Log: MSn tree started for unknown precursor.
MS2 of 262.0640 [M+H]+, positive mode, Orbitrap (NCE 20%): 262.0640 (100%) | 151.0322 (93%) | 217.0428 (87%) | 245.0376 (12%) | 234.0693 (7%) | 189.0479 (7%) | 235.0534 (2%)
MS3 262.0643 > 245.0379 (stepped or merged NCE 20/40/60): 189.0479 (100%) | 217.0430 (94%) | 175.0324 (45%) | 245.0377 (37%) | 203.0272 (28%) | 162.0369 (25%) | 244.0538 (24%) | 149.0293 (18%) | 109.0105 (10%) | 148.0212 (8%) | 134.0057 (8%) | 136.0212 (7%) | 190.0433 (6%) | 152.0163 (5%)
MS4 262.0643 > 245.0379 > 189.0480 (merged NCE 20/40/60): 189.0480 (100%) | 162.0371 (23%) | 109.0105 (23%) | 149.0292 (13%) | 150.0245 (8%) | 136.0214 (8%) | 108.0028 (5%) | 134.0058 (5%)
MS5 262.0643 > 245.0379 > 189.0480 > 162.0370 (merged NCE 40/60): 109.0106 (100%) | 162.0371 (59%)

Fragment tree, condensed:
C12H12N3O2S+ -(H3N)-> C12H9N2O2S+ -(C2O2)-> C10H9N2S+ -(CHN)-> C9H8NS+
{"formula": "C12H11N3O2S", "smiles": "O=C1CCC(Nc2nc3ccccc3s2)C(=O)N1"}
